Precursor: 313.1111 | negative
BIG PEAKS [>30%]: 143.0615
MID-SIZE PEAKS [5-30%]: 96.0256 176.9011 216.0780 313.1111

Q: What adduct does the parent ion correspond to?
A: [M-H]-
Q: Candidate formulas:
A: C8H17ClF2N8O (+0.6 ppm), C11H18F4N4S (-1.4 ppm), C16H15FN4O2 (+1.5 ppm), C9H23N4O4PS (+2.0 ppm), C15H20ClFN2O2 (-4.3 ppm); 21 CHNOPSFCl formulas within 5 ppm
Q: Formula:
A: C16H15FN4O2
Q: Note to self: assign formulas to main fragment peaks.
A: 216.0780 C11H10N3O2-; 143.0615 C9H7N2-; 96.0256 C5H3FN-
Q: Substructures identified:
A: amide; lactam; pyridine; aryl fluoride
Q: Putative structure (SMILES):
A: O=C(NCc1cncc(N2CCCC2=O)c1)c1cncc(F)c1
Q: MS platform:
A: Orbitrap ID-X
Q: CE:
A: NCE 30%
